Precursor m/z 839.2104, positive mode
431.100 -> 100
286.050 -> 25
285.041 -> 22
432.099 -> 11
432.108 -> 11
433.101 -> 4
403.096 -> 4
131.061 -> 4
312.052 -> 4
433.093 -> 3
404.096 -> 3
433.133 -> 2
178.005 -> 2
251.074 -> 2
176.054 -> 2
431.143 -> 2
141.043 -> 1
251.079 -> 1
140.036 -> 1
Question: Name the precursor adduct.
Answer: [2M+Na]+
Question: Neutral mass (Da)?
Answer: 408.1102
Question: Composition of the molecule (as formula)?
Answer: C20H17ClN6O2
Question: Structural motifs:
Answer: amide; benzene ring; aryl chloride
Question: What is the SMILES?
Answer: n1nnc(CNC(=O)c2c(-c3ccccc3Cl)noc2CC)n1-c1ccccc1
Question: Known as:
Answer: 3-(2-chlorophenyl)-5-ethyl-N-[(1-phenyl-1H-1,2,3,4-tetrazol-5-yl)methyl]-1,2-oxazole-4-carboxamide
Question: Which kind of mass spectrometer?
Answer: Bruker timsTOF Pro 2
Question: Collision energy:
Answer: 60 eV
Question: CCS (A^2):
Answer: 279.0
